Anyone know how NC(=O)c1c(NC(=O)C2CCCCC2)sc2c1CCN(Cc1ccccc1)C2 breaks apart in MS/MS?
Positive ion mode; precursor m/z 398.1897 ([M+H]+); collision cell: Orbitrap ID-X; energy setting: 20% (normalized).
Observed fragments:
#1 91.0538   13
#2 120.0803   100
#3 169.0426   11
#4 262.0894   6
#5 279.1160   50
#6 381.1628   10
#7 398.1891   28
